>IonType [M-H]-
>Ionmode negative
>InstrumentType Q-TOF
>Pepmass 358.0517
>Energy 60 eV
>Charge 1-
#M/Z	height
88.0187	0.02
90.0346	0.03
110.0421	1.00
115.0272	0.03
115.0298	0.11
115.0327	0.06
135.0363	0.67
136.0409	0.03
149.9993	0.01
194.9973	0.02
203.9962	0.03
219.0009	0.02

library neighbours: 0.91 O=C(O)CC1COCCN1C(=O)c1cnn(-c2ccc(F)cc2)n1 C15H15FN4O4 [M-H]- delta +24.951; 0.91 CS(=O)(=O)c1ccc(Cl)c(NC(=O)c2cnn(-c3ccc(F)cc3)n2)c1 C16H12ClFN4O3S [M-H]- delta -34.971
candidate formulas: C16H11ClFN5O2 (+1.2 ppm), C12H16ClF2NO7 (+1.8 ppm), C15H16Cl2FN3O2 (-3.9 ppm); 124 CHNOPSFCl formulas within 10 ppm
formula: C16H11ClFN5O2
fragments: 115.0298 C7H3N2-
rdbe: 13
smiles: NC(=O)c1ccc(Cl)cc1NC(=O)c1cnn(-c2ccc(F)cc2)n1
